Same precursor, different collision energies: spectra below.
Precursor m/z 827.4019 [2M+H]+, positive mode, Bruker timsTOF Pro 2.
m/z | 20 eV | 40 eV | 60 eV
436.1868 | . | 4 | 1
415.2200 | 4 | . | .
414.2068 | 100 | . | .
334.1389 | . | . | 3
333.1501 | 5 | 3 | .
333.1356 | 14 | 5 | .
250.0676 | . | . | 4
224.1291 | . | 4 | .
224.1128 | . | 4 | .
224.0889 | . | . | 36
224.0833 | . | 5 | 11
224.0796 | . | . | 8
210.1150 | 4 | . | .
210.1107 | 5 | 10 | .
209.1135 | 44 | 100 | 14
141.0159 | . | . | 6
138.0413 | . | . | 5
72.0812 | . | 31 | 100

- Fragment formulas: 72.0812 C4H10N+
- Which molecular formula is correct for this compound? C20H24FN7O2
- Proposed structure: CC(C)C(NC(=O)NC1CCC(c2ccc(F)cc2)C1)c1nc(-c2nnc[nH]2)no1
